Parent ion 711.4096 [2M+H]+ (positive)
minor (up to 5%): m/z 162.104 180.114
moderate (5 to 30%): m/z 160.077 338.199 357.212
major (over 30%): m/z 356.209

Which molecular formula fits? C19H25N5O2. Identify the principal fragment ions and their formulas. 356.209 C19H26N5O2+, 338.199 C19H24N5O+, 162.104 C9H12N3+, 160.077 C10H10NO+. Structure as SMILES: Cc1ccc(C(=O)NCC2CC(c3nncn3C)CC2O)c(C2CC2)n1. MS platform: Bruker timsTOF Pro 2. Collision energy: stepped 20/40/60 eV. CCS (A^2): 261.0.
